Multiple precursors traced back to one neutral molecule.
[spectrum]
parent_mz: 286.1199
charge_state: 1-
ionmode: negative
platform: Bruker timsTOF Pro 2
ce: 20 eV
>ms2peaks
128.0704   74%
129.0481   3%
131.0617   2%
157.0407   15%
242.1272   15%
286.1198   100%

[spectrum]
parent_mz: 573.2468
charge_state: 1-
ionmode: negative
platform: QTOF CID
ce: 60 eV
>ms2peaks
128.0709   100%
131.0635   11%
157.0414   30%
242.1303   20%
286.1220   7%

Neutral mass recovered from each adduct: 287.1272 from 286.1199 as [M-H]-, 287.1270 from 573.2468 as [2M-H]-.
Q: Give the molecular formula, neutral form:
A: C15H17N3O3
Q: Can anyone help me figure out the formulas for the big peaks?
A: from the [M-H]- precursor, 157.0407 C9H5N2O-, 128.0704 C6H10NO2-
Q: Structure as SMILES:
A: n1cn(CC(=O)N2CCC(C(=O)O)CC2)c2ccccc12
